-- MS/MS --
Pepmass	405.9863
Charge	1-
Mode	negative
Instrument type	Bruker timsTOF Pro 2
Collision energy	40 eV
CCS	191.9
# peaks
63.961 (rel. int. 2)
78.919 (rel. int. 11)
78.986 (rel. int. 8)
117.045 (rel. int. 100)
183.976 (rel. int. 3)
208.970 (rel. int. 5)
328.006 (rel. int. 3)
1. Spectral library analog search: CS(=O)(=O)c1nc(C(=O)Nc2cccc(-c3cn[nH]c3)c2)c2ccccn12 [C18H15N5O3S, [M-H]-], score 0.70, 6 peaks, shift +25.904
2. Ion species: [M-H]-
3. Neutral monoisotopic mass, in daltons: 406.9939
4. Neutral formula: C16H14BrN3O3S
5. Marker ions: 78.919 = bromide
6. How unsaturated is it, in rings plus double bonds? 11
7. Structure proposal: Cc1cc(NC(=O)c2nc(S(C)(=O)=O)n3ccccc23)ccc1Br
